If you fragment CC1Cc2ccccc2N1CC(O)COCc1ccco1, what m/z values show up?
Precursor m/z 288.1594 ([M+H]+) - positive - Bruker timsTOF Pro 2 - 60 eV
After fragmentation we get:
(81.035 66)
(91.055 11)
(105.071 4)
(106.066 10)
(117.059 60)
(118.066 60)
(128.063 5)
(129.070 6)
(130.066 82)
(131.073 86)
(144.082 12)
(146.097 100)
